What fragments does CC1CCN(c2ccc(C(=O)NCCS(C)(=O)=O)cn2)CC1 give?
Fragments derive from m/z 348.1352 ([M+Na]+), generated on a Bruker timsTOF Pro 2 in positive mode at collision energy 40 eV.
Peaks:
+++ (30-100%):
246.1604
++ (5-30%):
203.1068 / 203.1171 / 204.1231 / 248.1657 / 248.1750
+ (0-5%):
247.1695 / 306.1353
CCS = 191.8
